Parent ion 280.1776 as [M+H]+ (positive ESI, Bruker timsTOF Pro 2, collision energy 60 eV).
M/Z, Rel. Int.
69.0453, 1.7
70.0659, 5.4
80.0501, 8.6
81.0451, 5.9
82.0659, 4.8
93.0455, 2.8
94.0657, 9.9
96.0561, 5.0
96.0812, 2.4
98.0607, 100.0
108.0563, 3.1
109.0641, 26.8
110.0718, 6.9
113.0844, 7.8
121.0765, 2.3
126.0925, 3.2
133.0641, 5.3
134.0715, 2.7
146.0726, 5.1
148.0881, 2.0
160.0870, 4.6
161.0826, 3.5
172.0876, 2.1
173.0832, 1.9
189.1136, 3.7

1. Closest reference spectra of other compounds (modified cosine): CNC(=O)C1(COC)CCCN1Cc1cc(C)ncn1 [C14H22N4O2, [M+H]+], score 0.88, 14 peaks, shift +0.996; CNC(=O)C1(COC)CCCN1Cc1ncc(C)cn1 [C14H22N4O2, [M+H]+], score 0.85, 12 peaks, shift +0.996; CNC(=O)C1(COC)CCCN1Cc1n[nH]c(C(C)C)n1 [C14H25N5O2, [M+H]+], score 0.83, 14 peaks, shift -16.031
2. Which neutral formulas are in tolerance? C10H22FN5O3 (-1.2 ppm), C13H21N5O2 (+2.9 ppm), C11H26N3O3P (-3.1 ppm), C13H29NOS2 (+4.5 ppm), C10H25N5O2S (-9.2 ppm); 8 CHNOPSFCl formulas within 10 ppm
3. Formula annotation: C13H21N5O2
4. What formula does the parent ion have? C13H22N5O2+
5. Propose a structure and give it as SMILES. CNC(=O)C1(COC)CCCN1Cc1nccc(N)n1
